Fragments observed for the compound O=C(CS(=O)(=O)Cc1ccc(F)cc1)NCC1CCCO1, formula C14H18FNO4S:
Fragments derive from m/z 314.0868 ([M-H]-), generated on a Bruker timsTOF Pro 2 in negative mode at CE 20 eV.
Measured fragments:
```
63.9625/7
123.0618/87
187.0226/16
205.0421/65
250.1272/14
314.0867/100
```
